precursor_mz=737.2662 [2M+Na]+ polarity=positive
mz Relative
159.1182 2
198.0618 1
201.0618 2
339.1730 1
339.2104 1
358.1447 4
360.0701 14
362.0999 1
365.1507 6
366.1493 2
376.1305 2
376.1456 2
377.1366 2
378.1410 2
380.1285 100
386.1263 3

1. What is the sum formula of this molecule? C20H20FNO4
2. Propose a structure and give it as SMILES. O=C(Nc1cccc2c1OCCO2)C1(c2cccc(F)c2)CCOCC1
3. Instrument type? Bruker timsTOF Pro 2
4. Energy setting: 40 eV
5. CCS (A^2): 257.8
